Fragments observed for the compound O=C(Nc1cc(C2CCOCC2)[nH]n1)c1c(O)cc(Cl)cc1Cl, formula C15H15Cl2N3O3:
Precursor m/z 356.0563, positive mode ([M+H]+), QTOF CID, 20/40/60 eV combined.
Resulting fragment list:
> 30 %: 168.114	356.057. 5–30 %: 338.047	150.103	138.103	96.056	194.093	188.951.
